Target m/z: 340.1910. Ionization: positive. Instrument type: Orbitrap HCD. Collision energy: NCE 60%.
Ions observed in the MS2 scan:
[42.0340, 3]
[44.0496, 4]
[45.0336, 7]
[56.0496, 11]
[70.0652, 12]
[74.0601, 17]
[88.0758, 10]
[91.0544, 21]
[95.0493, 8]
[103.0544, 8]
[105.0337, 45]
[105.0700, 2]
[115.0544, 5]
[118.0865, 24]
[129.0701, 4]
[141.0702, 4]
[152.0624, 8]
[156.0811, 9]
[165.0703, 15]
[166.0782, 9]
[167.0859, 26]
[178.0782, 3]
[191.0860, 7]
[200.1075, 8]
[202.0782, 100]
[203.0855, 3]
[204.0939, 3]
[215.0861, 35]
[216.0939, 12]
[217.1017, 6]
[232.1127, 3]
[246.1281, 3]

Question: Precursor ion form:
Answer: [M+H]+
Question: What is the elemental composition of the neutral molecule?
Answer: C21H25NO3
Question: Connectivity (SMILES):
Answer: OCCN(CC#CCC(O)(c1ccccc1)c1ccccc1)CCO
